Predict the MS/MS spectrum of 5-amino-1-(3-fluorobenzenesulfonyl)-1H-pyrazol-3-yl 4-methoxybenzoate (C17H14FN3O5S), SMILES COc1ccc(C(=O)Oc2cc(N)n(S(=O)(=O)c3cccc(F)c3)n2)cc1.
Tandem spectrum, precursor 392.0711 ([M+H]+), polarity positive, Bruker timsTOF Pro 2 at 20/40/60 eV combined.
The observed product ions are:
Dominant	135.0447
Intermediate	77.0389, 107.0495
Minor	92.0258
Collision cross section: 266.5
